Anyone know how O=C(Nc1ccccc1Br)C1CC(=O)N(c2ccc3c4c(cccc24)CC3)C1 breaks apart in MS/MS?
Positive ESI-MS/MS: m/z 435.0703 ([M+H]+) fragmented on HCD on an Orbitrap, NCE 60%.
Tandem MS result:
data <- data.frame(moz = c(154.065, 154.078, 155.085, 167.073, 182.096, 195.068),
  intensity = c(4, 22, 9, 20, 100, 2),
  annotation = c("C11H8N+", "C12H10+", "C12H11+", "C12H9N+", "C13H12N+", "C13H9NO+"))
